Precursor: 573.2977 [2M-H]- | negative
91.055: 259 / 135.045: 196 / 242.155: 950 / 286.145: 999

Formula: C17H21NO3
Precursor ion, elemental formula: C34H41N2O6-
MS2 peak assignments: 286.145 C17H20NO3-, 242.155 C16H20NO-, 91.055 C7H7-
Structure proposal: C1C2CCC1(CNC(=O)Cc1cccc(C(=O)O)c1)CC2
Which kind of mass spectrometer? Bruker timsTOF Pro 2
Which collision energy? 60 eV
CCS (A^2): 237.8
